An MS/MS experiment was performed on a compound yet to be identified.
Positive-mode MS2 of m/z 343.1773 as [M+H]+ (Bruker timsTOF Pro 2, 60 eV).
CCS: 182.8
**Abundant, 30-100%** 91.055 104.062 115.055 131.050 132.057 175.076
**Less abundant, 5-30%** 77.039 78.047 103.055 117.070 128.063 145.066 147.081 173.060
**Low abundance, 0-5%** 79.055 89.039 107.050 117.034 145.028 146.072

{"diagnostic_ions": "91.055 = benzyl/tropylium, 77.039 = phenyl", "formula": "C18H22N4O3", "rdbe": "10", "smiles": "COc1ccc(C(=O)N2CC(OC)CC2c2ncn[nH]2)cc1C1CC1", "name": "5-[(2S,4R)-1-(3-cyclopropyl-4-methoxybenzoyl)-4-methoxypyrrolidin-2-yl]-1H-1,2,4-triazole"}
